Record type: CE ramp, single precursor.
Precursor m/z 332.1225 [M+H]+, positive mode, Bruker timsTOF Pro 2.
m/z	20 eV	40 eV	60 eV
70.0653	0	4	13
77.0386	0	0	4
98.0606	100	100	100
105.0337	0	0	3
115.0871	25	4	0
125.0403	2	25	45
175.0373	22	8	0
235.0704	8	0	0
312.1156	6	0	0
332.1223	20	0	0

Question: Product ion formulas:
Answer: 175.0373 C8H6F3O+; 115.0871 C5H11N2O+; 98.0606 C5H8NO+; 70.0653 C4H8N+
Question: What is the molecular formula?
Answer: C14H16F3N3O3
Question: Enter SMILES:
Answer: CN1CC(NC(=O)NCc2ccc(OC(F)F)c(F)c2)CC1=O
